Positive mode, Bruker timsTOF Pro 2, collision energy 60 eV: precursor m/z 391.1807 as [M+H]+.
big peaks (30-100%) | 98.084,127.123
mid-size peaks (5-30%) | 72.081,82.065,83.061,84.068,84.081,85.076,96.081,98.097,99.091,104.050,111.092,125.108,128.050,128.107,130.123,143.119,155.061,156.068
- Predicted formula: C19H26N4O3S
- What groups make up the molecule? methoxy, tertiary amine, sulfonamide, benzene ring, piperazine, pyrimidine
- Molecular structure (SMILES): C1(CC)CN(S(=O)(=O)c2cnc(-c3ccccc3)nc2)CCN1CCOC
